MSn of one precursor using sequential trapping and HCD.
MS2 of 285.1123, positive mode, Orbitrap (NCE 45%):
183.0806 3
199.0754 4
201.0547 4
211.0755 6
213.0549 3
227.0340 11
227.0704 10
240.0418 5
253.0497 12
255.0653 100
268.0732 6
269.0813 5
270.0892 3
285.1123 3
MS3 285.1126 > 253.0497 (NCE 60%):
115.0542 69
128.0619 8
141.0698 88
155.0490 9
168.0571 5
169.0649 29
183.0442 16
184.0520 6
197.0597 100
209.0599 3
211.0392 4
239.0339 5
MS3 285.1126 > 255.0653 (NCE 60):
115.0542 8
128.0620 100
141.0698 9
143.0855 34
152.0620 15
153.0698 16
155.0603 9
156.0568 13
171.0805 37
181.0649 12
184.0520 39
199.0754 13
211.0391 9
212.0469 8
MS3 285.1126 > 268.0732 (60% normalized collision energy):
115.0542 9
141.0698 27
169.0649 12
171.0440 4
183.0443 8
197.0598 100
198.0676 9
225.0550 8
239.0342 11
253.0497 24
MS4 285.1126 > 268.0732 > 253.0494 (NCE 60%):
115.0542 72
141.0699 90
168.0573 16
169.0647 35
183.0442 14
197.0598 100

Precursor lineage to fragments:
C17H17O4+ -(C2H8)-> C15H9O4+
C17H17O4+ -(C2H6)-> C15H11O4+
C17H17O4+ -(CH5)-> C16H12O4+ -(CH3)-> C15H9O4+
Adduct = [M+H]+
Formula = C17H16O4
Name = Furopinnarin
Smiles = o1c(=O)ccc2c(OC)c3ccoc3c(C(C)(C)C=C)c12
Reported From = Ruta pinnata
